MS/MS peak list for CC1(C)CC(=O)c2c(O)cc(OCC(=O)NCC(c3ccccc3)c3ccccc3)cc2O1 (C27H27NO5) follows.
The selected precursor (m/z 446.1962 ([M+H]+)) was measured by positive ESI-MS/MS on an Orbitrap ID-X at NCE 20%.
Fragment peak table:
120.0806=7 C8H10N+
181.1010=91 C14H13+
198.1276=8 C14H16N+
221.0809=13 C12H13O4+
249.0756=24 C13H13O5+
266.1022=23 C13H16NO5+
390.1329=4 C23H20NO5+
446.1953=100 C27H28NO5+
